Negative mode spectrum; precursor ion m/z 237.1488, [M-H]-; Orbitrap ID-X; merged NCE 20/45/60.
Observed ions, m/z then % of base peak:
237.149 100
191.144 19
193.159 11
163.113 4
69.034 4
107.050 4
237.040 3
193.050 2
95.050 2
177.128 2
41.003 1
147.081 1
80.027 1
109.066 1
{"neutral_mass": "238.1569", "formula": "C14H22O3", "smiles": "CC1(C)CCCC2(C)C=C(C(=O)O)C(O)CC12", "name": "3-hydroxy-5,5,8a-trimethyl-3,4,4a,6,7,8-hexahydronaphthalene-2-carboxylic acid"}
